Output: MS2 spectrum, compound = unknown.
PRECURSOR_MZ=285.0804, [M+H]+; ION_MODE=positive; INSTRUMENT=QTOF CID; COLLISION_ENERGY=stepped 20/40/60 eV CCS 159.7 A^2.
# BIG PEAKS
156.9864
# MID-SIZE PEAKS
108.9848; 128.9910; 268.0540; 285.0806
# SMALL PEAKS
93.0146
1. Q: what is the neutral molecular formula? C13H14ClFN2O2
2. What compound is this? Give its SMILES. CC1CN(C(=O)c2ccc(Cl)cc2F)CC1C(N)=O
3. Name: (3S,4S)-1-(4-chloro-2-fluorobenzoyl)-4-methylpyrrolidine-3-carboxamide
